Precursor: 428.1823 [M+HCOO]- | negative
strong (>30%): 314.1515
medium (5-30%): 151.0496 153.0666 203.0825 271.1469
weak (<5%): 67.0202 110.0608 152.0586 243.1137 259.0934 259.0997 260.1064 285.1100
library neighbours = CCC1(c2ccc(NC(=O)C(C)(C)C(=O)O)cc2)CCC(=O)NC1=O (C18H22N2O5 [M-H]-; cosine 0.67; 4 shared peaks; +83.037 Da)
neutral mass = 383.1845
formula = C21H25N3O4
rdbe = 11
smiles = CCNC(=O)c1cccc(CNC(=O)C2CCCCN2C(=O)c2ccco2)c1
instrument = Bruker timsTOF Pro 2
collision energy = 40 eV
ccs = 198.9
